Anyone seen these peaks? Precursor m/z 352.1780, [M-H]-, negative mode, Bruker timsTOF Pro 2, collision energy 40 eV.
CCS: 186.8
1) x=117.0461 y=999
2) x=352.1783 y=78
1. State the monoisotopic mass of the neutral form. 353.1852
2. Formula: C19H23N5O2
3. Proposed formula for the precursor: C19H22N5O2-
4. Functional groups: amide; pyridine; pyrazole
5. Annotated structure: CCn1nccc1C1OCCCC1CNC(=O)c1cc2cccnc2[nH]1
